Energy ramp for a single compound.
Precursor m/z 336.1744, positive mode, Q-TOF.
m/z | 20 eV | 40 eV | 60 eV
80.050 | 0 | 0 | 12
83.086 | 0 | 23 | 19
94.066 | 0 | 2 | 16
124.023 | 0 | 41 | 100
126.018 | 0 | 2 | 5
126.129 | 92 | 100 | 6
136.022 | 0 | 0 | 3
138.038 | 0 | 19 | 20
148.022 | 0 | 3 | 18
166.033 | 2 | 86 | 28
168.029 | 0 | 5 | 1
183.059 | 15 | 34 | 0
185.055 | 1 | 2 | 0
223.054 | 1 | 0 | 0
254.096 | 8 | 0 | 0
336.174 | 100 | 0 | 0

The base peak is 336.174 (C17H26N3O2S+) when the collision energy is low and 124.023 (C6H6NS+) when it is high.
adduct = [M+H]+
fragments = 183.059 C8H11N2OS+, 166.033 C8H8NOS+, 148.022 C8H6NS+, 138.038 C7H8NS+, 126.129 C8H16N+, 124.023 C6H6NS+, 94.066 C6H8N+, 83.086 C6H11+
formula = C17H25N3O2S
smiles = O=C(N)CSc1ccccc1NC(=O)CN(C)C1CCCCC1
